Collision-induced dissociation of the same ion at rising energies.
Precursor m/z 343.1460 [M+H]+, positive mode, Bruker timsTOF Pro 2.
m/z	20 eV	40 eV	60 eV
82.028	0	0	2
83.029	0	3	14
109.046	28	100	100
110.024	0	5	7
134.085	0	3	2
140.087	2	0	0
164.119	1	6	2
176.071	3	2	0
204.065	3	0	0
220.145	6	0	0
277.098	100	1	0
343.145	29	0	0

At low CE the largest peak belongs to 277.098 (C14H14FN2O3+); by high CE, 109.046 (C7H6F+) is largest.
Fragments	277.098 C14H14FN2O3+, 109.046 C7H6F+
Formula	C19H19FN2O3
Smiles	CN(Cc1cccc(F)c1)C(=O)CN1C(=O)C2C3C=CC(C3)C2C1=O
